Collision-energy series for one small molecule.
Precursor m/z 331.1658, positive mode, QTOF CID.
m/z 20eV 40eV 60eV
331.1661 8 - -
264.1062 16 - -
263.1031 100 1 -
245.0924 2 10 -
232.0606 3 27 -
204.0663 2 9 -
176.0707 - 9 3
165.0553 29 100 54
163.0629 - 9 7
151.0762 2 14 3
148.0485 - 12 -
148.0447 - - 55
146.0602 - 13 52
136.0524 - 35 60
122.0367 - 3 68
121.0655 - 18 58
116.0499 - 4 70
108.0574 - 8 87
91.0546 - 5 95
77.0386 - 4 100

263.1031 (C13H15N2O4+) is most intense at low collision energy but is overtaken by 77.0386 (C6H5+) at high collision energy.
Adduct	[M+H]+
Fragments	263.1031 C13H15N2O4+; 245.0924 C13H13N2O3+; 232.0606 C12H10NO4+; 146.0602 C9H8NO+; 136.0524 C8H8O2+; 122.0367 C7H6O2+; 121.0655 C8H9O+; 108.0574 C7H8O+
Formula	C18H22N2O4
Smiles	COc1ccc(OC)c(-c2cc(C(=O)N(C)C3CCCC3)no2)c1
